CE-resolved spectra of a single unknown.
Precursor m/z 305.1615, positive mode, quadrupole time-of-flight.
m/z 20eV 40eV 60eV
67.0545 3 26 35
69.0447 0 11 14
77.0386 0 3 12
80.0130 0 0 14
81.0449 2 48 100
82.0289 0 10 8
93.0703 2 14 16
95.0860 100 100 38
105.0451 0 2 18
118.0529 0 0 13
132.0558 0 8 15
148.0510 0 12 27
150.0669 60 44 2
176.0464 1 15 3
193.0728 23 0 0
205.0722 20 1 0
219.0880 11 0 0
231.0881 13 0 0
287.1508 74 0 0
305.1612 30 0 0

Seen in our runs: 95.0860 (C7H11+) tops the low-energy scan, 81.0449 (C4H5N2+) tops the high-energy scan.
Adduct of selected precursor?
[M+H]+
What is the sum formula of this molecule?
C15H20N4O3
Top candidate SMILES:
CC1(C)CCC(CNC(=O)c2cc(Cn3cccn3)on2)O1
